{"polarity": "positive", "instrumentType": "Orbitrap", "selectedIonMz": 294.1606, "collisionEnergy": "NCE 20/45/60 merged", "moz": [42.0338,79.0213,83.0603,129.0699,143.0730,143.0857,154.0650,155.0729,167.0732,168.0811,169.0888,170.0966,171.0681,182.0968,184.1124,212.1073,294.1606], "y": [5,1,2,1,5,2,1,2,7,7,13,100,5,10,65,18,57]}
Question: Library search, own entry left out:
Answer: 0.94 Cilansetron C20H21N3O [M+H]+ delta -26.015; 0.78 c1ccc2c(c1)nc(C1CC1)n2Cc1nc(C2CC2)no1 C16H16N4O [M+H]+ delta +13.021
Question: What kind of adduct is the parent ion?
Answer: [M+H]+
Question: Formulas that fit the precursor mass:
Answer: C18H19N3O (+1.7 ppm), C10H20F5N3O (+2.3 ppm), C16H24NO2P (-3.9 ppm), C10H23N5O3S (+4.0 ppm), C8H20FN9S (-4.5 ppm); 9 CHNOPSFCl formulas within 5 ppm
Question: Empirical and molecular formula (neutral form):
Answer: C18H19N3O
Question: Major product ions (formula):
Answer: 212.1073 C14H14NO+, 184.1124 C13H14N+, 182.0968 C13H12N+, 170.0966 C12H12N+, 169.0888 C12H11N+
Question: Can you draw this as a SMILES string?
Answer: Cc1nccn1CC1CCc2c(c3ccccc3n2C)C1=O
Question: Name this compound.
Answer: ondansetron
